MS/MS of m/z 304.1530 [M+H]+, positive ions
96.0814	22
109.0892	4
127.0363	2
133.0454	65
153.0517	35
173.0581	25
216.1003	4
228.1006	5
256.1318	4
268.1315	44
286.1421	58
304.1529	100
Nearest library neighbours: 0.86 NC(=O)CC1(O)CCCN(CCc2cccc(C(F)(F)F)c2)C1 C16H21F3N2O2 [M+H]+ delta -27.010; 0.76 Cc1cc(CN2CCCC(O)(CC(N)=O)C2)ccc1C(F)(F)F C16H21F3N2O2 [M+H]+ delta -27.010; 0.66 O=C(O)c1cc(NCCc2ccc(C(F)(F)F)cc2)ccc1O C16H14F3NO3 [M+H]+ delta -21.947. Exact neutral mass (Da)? 303.1446. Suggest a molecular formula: C15H20F3NO2. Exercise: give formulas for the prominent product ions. 286.1421 C15H19F3NO+, 268.1315 C15H17F3N+, 228.1006 C12H13F3N+, 173.0581 C9H8F3+, 96.0814 C6H10N+. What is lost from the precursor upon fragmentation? H2O (water) to 286.1421, H4O2 (two waters) to 268.1315. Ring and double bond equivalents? 5. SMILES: OCC1(O)CCCN(CCc2cccc(C(F)(F)F)c2)C1. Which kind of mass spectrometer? Bruker timsTOF Pro 2. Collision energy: stepped 20/40/60 eV.
